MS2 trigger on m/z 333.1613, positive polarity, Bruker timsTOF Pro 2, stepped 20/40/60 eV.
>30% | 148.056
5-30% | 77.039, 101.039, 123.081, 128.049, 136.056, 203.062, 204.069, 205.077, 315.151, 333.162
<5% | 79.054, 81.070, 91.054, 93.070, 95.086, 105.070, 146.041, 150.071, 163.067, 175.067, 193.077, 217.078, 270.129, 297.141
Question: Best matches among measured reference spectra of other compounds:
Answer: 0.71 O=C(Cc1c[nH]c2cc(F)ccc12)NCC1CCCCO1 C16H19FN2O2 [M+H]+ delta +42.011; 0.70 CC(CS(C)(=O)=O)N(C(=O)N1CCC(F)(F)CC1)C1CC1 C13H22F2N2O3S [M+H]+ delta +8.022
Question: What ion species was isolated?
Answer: [M+H]+
Question: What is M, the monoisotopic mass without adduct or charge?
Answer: 332.1536
Question: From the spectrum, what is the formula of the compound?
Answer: C18H21FN2O3
Question: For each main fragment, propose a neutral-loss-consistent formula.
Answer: 315.151 C18H20FN2O2+, 205.077 C11H10FN2O+, 204.069 C11H9FN2O+, 203.062 C11H8FN2O+, 148.056 C9H7FN+, 128.049 C9H6N+, 123.081 C8H11O+, 101.039 C8H5+
Question: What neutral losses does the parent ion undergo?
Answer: H2O (water) to 315.151
Question: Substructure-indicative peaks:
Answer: 77.039 = phenyl
Question: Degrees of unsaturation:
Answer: 9
Question: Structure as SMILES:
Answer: C1COCCC12C(O)CC2NC(=O)Cn1ccc2ccc(F)cc21
